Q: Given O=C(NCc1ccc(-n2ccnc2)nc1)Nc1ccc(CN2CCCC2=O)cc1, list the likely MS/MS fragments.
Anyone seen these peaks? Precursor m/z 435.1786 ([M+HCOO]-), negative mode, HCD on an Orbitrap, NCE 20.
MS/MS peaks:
strong (>30%): 199.062 [C10H7N4O-] 389.173 [C21H21N6O2-]
medium (5-30%): 84.045 [C4H6NO-] 171.067 [C9H7N4-] 189.103 [C11H13N2O-]
